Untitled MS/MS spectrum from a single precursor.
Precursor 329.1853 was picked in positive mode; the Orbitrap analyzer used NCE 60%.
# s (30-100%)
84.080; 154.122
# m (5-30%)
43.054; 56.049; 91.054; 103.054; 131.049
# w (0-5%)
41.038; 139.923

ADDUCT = [M+H-H2O]+
NEUTRAL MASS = 346.1893
FRAGMENTS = 154.122 C9H16NO+; 103.054 C8H7+; 84.080 C5H10N+
DIAGNOSTIC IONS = 91.054 = benzyl/tropylium, 84.080 = tetrahydropyridinium (piperidine type)
FORMULA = C19H26N2O4
RDBE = 8
SMILES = C1(NC(=O)C(C)C)CCCN(C(=O)CCc2ccccc2C(=O)O)C1
